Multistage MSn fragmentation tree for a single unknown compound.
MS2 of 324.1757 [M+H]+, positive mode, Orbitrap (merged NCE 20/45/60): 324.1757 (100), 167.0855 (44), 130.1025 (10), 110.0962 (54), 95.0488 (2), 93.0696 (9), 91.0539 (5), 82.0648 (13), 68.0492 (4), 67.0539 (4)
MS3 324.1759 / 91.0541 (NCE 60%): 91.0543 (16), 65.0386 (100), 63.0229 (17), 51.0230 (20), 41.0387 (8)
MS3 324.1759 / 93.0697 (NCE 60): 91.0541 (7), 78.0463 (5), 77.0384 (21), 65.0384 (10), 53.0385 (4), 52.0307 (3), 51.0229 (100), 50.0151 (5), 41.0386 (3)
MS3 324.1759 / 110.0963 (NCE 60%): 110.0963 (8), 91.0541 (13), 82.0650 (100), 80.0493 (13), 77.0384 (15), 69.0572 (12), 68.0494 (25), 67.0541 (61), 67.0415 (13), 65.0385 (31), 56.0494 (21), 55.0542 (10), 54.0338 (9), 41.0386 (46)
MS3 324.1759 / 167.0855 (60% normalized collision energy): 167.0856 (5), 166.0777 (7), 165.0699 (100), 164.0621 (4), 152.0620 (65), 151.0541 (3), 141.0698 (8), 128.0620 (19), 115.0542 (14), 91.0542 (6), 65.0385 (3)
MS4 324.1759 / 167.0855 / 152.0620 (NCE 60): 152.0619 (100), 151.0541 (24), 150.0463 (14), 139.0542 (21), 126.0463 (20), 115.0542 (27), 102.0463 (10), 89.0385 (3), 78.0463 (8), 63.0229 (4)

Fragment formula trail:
C21H23FNO+, minus C14H16FNO gives C7H7+
C21H23FNO+, minus C14H14FNO gives C7H9+
C21H23FNO+, minus C14H11FO gives C7H12N+
C21H23FNO+, minus C8H12FNO gives C13H11+, minus CH3 gives C12H8+
What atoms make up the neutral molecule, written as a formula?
C21H22FNO
Top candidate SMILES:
O=C(Cc1ccc(-c2ccccc2)cc1)N1C2CCC1CC(F)C2
